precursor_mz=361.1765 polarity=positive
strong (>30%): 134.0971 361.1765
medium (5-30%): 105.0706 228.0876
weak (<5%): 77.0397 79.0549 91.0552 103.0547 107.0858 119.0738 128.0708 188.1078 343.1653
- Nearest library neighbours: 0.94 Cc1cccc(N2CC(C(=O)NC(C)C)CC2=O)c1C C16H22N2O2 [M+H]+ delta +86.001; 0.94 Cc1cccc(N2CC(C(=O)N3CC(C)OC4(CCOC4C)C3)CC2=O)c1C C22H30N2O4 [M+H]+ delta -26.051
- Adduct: [M+H]+
- Possible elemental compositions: C19H24N2O5 (+1.9 ppm), C11H28N4O7S (+3.8 ppm), C10H23F3N8OS (+6.8 ppm); 68 CHNOPSFCl formulas within 10 ppm
- Top-ranked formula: C19H24N2O5
- Give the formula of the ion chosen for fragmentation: C19H25N2O5+
- Structure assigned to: 2-{4-[1-(2,3-dimethylphenyl)-5-oxopyrrolidine-3-carbonyl]morpholin-2-yl}acetic acid
- What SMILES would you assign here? Cc1cccc(N2CC(C(=O)N3CCOC(CC(=O)O)C3)CC2=O)c1C
- MS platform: Bruker timsTOF Pro 2
- Collision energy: 20/40/60 eV combined
- CCS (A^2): 186.0
